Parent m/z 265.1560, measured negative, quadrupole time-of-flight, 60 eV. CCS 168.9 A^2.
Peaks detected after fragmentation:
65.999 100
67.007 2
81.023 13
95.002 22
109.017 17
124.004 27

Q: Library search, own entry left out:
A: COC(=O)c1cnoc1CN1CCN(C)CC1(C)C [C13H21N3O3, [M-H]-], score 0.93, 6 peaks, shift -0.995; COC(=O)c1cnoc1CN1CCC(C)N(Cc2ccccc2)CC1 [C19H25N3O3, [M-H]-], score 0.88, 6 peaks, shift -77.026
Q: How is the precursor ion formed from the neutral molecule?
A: [M-H]-
Q: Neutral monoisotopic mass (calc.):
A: 266.1630
Q: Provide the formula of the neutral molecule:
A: C14H22N2O3
Q: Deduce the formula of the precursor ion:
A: C14H21N2O3-
Q: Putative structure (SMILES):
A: COC(=O)c1cnoc1CN1CCCC1C(C)(C)C
Q: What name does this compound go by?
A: methyl 5-[(2-tert-butylpyrrolidin-1-yl)methyl]-1,2-oxazole-4-carboxylate
